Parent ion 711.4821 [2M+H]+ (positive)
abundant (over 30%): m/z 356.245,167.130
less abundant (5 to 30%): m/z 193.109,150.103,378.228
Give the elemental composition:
C20H29N5O
Structure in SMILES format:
c1cc(C(C)C)ccc1CCNC(=O)NCc1nnc2n1CCCCC2
What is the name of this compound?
1-{2-[4-(propan-2-yl)phenyl]ethyl}-3-({5H,6H,7H,8H,9H-[1,2,4]triazolo[4,3-a]azepin-3-yl}methyl)urea
MS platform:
Bruker timsTOF Pro 2
Collision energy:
20/40/60 eV combined
Collision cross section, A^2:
271.1
